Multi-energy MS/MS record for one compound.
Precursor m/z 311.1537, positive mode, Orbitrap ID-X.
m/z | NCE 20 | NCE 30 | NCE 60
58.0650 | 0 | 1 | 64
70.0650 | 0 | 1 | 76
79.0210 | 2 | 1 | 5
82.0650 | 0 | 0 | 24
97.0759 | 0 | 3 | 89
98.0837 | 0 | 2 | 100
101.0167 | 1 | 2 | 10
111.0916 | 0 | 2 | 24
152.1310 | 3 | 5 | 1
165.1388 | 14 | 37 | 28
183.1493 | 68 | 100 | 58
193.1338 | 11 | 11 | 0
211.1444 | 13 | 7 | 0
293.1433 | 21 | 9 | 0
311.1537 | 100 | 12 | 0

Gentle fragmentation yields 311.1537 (C14H23N4O2S+) as the main ion, while stronger fragmentation makes 98.0837 (C5H10N2+) the main ion.
ADDUCT	[M+H]+
FRAGMENTS	293.1433 C14H21N4OS+; 211.1444 C11H19N2O2+; 193.1338 C11H17N2O+; 183.1493 C10H19N2O+; 165.1388 C10H17N2+; 111.0916 C6H11N2+; 98.0837 C5H10N2+; 97.0759 C5H9N2+
FORMULA	C14H22N4O2S
SMILES	C1(C(O)CN2CCN(CC(=O)Nc3nccs3)CC2)CC1
